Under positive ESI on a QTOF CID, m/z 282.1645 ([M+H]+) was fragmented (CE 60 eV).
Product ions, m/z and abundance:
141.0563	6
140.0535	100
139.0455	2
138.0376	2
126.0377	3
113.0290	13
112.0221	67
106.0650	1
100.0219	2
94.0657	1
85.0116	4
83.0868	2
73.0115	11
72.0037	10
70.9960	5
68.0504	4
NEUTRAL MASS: 281.1562
PRECURSOR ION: C14H24N3OS+
FRAGMENTS: 140.0535 C7H10NS+; 112.0221 C5H6NS+; 68.0504 C4H6N+
FORMULA: C14H23N3OS
RDBE: 5
GROUPS: urea; thiazole
NAME: 1-[3-(4-methyl-1,3-thiazol-2-yl)propyl]-3-(2-methylcyclopentyl)urea
SMILES: Cc1csc(CCCNC(=O)NC2CCCC2C)n1
